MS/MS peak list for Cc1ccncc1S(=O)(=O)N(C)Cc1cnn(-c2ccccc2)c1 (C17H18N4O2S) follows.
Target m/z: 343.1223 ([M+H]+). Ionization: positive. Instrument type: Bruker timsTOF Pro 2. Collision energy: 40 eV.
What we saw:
# tall, 30-100%
157.076
# medium, 5-30%
93.058, 128.050, 130.065, 186.103
# short, 0-5%
156.012, 185.038, 187.054
